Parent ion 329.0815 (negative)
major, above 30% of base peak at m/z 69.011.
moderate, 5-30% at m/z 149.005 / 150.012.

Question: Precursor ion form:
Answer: [M-H]-
Question: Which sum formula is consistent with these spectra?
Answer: C16H15ClN4O2
Question: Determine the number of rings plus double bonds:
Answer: 11
Question: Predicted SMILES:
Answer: O=C(c1cc2cc(Cl)ccc2[nH]1)N1CCCCC1c1ncon1
Question: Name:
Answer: 5-chloro-2-[2-(1,2,4-oxadiazol-3-yl)piperidine-1-carbonyl]-1H-indole
Question: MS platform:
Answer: Bruker timsTOF Pro 2
Question: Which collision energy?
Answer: 60 eV
Question: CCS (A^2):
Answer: 178.6
